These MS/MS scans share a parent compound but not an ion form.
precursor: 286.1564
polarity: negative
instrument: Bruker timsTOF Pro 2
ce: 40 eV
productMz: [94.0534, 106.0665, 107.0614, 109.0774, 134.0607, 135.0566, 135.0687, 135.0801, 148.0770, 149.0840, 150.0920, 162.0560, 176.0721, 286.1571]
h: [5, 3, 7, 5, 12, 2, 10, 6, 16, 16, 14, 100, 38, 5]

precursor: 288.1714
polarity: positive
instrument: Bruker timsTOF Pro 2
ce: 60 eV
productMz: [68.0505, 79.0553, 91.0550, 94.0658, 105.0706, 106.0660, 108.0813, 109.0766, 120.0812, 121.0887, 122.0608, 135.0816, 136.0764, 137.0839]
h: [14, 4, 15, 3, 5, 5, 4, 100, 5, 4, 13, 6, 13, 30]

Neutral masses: 305.1742 from 286.1564 as [M-H-H2O]-; 305.1747 from 288.1714 as [M+H-H2O]+.
Formula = C16H23N3O3
Fragments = from the [M+H-H2O]+ precursor, 137.0839 C8H11NO+; 122.0608 C7H8NO+; 109.0766 C6H9N2+; 91.0550 C7H7+; 68.0505 C4H6N+
Smiles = CCOc1nc(C)ccc1C(=O)N1CC2OCCN(C)C2C1
Name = 3-[(4aS,7aR)-4-methyl-octahydropyrrolo[3,4-b][1,4]oxazine-6-carbonyl]-2-ethoxy-6-methylpyridine
